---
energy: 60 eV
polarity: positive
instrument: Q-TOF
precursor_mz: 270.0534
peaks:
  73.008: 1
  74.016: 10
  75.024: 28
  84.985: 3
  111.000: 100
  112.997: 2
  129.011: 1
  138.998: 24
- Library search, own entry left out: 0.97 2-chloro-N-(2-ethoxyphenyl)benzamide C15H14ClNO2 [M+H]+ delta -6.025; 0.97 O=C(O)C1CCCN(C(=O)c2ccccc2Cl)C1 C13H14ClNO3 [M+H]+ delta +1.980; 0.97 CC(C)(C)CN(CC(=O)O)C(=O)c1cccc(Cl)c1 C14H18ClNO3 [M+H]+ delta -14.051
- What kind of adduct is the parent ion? [M+H]+
- Exact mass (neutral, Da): 269.0455
- Which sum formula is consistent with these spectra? C12H12ClNO4
- Number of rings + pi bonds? 7
- What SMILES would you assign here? O=C(NC1CCOC1C(=O)O)c1ccccc1Cl
